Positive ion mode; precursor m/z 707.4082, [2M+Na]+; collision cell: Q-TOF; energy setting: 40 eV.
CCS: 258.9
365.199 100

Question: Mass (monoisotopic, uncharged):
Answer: 342.2089
Question: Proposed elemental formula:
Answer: C16H30N4O2S
Question: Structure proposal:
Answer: CC(C)C(O)C(C)(C)CNC(=O)NCc1nnc(C(C)(C)C)s1
